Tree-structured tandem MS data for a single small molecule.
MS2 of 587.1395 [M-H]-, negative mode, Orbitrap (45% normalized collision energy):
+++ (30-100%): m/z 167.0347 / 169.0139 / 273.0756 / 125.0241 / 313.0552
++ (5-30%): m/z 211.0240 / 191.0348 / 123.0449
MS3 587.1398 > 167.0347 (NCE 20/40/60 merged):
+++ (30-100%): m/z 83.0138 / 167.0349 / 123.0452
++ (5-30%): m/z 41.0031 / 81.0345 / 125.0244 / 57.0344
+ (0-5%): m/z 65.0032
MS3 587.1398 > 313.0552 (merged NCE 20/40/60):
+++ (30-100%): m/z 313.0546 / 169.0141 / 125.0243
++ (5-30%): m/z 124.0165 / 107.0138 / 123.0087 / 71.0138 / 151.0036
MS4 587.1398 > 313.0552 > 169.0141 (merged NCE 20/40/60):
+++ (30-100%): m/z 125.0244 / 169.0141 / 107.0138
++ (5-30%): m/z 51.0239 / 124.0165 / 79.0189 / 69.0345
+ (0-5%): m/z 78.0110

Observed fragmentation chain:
C28H27O14- -(C20H20O10)-> C8H7O4-
C28H27O14- -(C15H14O5)-> C13H13O9- -(C6H8O4)-> C7H5O5-
{"formula": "C28H28O14", "smiles": "O=C(OCC1OC(Oc2cc(O)c(C(=O)CCc3ccc(O)cc3)c(O)c2)C(O)C(O)C1O)c1cc(O)c(O)c(O)c1"}
